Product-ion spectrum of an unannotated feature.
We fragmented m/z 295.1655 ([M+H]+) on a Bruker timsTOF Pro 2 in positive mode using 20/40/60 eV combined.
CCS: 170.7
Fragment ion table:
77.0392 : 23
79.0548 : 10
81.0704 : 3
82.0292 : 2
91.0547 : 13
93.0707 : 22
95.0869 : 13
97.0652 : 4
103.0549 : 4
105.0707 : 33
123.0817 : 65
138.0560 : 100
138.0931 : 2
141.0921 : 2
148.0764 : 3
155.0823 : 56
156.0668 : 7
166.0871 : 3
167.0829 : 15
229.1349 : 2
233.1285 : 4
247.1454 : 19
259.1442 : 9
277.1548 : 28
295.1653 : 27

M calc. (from [M+H]+): 295.1655 - 1.0073 = 294.1582 Da
Entry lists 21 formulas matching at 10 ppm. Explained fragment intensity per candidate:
C15H22N2O4 +0.9 ppm, 97%
C8H22N8O2S -1.4 ppm, 83%
C9H23N6O3P +4.4 ppm, 56%
C8H19FN8O3 +6.1 ppm, 58%
C13H19FN6O -7.5 ppm, 70%
The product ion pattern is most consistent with C15H22N2O4 (mass error +0.9 ppm, RDBE 6).
Observed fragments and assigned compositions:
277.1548 C15H21N2O3+, loss of water (H2O)
247.1454 C14H19N2O2+, loss of CH4O2
167.0829 C8H11N2O2+, loss of C7H12O2
155.0823 C7H11N2O2+, loss of C8H12O2
138.0560 C7H8NO2+, loss of C8H15NO2
123.0817 C8H11O+, loss of C7H12N2O3
105.0707 C8H9+, loss of C7H14N2O4
93.0707 C7H9+, loss of C8H14N2O4
77.0392 C6H5+, loss of C9H18N2O4
The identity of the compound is C1(O)CC(NC(=O)c2cc(CCC)on2)C12CCOCC2, formula C15H22N2O4.
